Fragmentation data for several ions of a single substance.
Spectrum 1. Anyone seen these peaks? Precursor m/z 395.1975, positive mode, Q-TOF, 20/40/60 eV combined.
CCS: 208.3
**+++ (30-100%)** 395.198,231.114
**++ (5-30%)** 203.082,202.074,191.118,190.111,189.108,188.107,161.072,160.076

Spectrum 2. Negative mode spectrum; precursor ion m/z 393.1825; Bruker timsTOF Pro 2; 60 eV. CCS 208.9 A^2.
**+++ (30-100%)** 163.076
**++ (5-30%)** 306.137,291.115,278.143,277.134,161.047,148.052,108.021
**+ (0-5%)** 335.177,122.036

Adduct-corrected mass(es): 394.1902 from 395.1975 as [M+H]+; 394.1898 from 393.1825 as [M-H]-.
1. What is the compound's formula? C23H26N2O4
2. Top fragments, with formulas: from the [M+H]+ precursor, 231.114 C13H15N2O2+, 203.082 C11H11N2O2+, 202.074 C11H10N2O2+, 190.111 C11H14N2O+, 161.072 C9H9N2O+
3. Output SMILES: CCN1C(=O)CCc2cc(NC(=O)COc3cccc4c3OC(C)(C)C4)ccc21
